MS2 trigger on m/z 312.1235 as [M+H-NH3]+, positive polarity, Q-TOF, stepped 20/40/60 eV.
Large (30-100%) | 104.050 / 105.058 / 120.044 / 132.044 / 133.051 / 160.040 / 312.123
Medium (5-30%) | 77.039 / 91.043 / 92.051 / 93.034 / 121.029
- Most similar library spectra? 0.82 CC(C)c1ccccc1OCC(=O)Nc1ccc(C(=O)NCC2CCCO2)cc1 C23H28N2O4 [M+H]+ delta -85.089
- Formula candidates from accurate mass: C18H20N2O4 (+1.4 ppm), C12H22F2N2O6 (-5.5 ppm), C18H23ClF2O (+6.8 ppm), C14H26ClFO5 (-7.6 ppm); 49 CHNOPSFCl formulas within 10 ppm
- Deduce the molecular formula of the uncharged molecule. C18H20N2O4
- What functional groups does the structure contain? amide; benzene ring
- Structure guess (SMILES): C(=O)(COc1ccc(OCCC)cc1)Nc1ccc(C(N)=O)cc1
